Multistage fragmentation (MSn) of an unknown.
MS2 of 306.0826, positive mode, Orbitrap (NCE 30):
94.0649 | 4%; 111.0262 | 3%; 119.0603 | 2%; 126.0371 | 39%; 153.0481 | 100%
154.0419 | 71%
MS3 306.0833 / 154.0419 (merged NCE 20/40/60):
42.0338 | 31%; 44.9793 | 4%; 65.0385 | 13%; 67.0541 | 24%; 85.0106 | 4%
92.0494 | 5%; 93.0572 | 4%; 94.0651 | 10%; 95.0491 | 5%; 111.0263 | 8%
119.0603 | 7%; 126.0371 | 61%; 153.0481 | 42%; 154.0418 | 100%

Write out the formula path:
C15H17ClN3S+, minus C7H8N2S gives C8H9ClN+
Which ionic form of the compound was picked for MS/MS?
[M+H]+
Anyone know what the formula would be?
C15H16ClN3S
Resolved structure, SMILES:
CC(=NNc1nc2c(s1)CCCC2)c1ccc(Cl)cc1
